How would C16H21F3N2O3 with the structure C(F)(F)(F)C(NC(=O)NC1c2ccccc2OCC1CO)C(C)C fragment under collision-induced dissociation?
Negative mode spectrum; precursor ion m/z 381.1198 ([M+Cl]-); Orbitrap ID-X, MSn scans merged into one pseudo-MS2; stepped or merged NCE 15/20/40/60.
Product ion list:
high (>30%)	381.119
mid (5-30%)	148.040 [C8H6NO2-]	204.066 [C11H10NO3-]	345.143 [C16H20F3N2O3-]
low (<5%)	41.998 [CNO-]	44.998	93.034 [C6H5O-]	120.045 [C7H6NO-]	325.136 [C16H19F2N2O3-]
